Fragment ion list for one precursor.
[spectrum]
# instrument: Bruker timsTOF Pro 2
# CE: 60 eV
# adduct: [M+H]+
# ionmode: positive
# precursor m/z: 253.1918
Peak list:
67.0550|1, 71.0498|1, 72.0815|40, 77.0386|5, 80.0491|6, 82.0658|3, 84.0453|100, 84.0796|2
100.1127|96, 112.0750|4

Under [M+H]+, neutral M equals 253.1918 - 1.0073 = 252.1845 Da.
Accurate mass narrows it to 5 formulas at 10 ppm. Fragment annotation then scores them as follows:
C7H24N8S +0.2 ppm, 53%
C14H24N2O2 +3.0 ppm, 100%
C7H21FN8O +9.1 ppm, 54%
Note: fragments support C14H24N2O2 best. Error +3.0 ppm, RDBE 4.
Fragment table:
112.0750 C6H10NO+, loss of C8H15NO
100.1127 C6H14N+, loss of C8H11NO2
84.0453 C4H6NO+, loss of C10H19NO
80.0491 C5H6N+, loss of C9H19NO2
72.0815 C4H10N+, loss of C10H15NO2
Putative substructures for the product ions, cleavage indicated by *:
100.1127 *N(CCC)C1CC1
80.0491 *CCN(*)C1CC1
72.0815 *CN(*)C(C)C
These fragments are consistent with N-cyclopropyl-5-oxo-1-(propan-2-yl)-N-propylpyrrolidine-3-carboxamide, C14H24N2O2 (CCCN(C(=O)C1CC(=O)N(C(C)C)C1)C1CC1).
